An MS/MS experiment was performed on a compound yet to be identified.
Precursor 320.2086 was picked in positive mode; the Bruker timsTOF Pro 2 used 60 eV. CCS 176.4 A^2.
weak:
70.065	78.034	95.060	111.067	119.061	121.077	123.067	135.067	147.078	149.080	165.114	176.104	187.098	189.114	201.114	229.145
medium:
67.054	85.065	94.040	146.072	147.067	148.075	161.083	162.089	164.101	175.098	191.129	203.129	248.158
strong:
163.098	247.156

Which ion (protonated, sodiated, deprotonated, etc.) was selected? [M+H]+
Can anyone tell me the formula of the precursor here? C16H26N5O2+
Dominant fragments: 247.156 C13H19N4O+, 163.098 C8H11N4+, 146.072 C8H8N3+
Elemental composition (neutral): C16H25N5O2
rdbe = 7
Key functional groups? amide, aniline nitrogen, pyrrolidine, pyrimidine
Proposed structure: CN(C)C(=O)C1CCCN1c1nccc(NC2CCCOC2)n1
